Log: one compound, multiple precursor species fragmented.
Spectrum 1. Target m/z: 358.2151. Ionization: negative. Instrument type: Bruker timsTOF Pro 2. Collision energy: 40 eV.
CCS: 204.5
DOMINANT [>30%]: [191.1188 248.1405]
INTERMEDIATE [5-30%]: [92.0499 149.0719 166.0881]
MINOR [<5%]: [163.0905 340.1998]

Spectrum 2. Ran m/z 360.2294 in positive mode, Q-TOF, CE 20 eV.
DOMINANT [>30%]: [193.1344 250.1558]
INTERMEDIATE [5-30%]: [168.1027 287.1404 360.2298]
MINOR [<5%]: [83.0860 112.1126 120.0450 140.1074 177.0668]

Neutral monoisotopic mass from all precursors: 359.2224 from 358.2151 as [M-H]-; 359.2221 from 360.2294 as [M+H]+.
1. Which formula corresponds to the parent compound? C20H29N3O3
2. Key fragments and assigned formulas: from the [M-H]- precursor, 248.1405 C13H18N3O2-, 191.1188 C11H15N2O-, 166.0881 C9H12NO2-, 149.0719 C8H9N2O-, 92.0499 C6H6N-
3. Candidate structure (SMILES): C1CCCCC1C(=O)NCC(=O)Nc1cccc(C(=O)N(CC)CC)c1
